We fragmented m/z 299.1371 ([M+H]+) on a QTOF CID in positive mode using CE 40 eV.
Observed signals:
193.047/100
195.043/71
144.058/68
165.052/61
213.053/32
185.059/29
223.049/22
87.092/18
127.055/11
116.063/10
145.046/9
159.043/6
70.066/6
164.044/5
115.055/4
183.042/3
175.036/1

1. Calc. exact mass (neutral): 298.1293
2. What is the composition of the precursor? C15H18F3N2O+
3. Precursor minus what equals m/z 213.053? C4H10N2
4. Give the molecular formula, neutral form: C15H17F3N2O
5. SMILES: NC1CCN(C(=O)C2CC2c2cccc(C(F)(F)F)c2)C1
